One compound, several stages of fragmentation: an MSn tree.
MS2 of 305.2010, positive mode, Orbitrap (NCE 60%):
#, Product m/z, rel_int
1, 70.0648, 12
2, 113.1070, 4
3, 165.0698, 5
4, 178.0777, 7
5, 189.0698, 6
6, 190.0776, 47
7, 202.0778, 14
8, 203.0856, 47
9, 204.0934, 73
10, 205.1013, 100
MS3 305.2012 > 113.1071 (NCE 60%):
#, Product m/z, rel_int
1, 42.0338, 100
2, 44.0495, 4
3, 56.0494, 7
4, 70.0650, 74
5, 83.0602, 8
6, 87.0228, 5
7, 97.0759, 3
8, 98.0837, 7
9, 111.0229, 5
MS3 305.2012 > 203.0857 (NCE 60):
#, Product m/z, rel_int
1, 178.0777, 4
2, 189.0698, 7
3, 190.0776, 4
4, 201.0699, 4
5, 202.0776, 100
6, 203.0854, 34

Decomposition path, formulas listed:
C21H25N2+ -(C15H12)-> C6H13N2+
C21H25N2+ -(C5H14N2)-> C16H11+
1. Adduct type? [M+H]+
2. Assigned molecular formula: C21H24N2
3. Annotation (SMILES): CN1CCN(CC2c3ccccc3C=Cc3ccccc32)CC1
